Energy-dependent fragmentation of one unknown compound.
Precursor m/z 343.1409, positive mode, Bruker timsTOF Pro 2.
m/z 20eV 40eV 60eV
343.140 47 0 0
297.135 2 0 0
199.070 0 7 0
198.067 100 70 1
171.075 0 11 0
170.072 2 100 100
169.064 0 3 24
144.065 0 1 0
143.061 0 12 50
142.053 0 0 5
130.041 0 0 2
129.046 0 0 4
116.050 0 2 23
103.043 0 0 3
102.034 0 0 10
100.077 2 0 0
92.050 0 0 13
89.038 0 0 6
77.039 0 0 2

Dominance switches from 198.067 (C11H8N3O+) to 170.072 (C10H8N3+) across the collision energy range.
Question: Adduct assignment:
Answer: [M+H]+
Question: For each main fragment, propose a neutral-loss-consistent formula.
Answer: 198.067 C11H8N3O+; 170.072 C10H8N3+; 143.061 C9H7N2+; 116.050 C8H6N+; 102.034 C7H4N+; 92.050 C6H6N+
Question: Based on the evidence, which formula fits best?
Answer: C17H18N4O4
Question: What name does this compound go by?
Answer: 3-methoxy-1-{3-[(pyrazin-2-yl)amino]benzoyl}pyrrolidine-3-carboxylic acid
Question: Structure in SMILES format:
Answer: N(c1cccc(C(=O)N2CCC(OC)(C(=O)O)C2)c1)c1cnccn1
